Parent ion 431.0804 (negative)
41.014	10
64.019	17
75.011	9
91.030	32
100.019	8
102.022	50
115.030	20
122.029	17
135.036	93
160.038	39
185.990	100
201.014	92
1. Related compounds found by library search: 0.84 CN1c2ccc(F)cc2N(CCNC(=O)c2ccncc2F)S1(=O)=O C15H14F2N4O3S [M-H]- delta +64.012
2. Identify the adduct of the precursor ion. [M-H]-
3. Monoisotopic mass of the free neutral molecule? 432.0879
4. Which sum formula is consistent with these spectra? C17H16F4N4O3S
5. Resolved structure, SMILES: CN1c2ccc(F)cc2N(CCNC(=O)Nc2ccccc2C(F)(F)F)S1(=O)=O
6. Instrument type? Orbitrap ID-X, MSn scans merged into one pseudo-MS2
7. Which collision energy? NCE 15/20/40/60 merged
